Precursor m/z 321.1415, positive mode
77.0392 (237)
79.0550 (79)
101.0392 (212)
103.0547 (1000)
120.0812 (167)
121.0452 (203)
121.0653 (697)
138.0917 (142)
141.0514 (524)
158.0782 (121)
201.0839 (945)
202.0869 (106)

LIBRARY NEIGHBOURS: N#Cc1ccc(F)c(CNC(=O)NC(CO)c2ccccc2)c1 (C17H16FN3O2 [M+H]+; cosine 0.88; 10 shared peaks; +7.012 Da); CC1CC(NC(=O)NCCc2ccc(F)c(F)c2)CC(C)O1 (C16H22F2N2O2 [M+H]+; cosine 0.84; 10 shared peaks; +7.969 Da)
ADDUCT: [M+H]+
FORMULA: C17H18F2N2O2
SMILES: O=C(NCCc1cc(F)ccc1F)NC(CO)c1ccccc1
NAME: 3-[2-(2,5-difluorophenyl)ethyl]-1-(2-hydroxy-1-phenylethyl)urea
INSTRUMENT: Bruker timsTOF Pro 2
COLLISION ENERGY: stepped 20/40/60 eV
CCS: 170.5
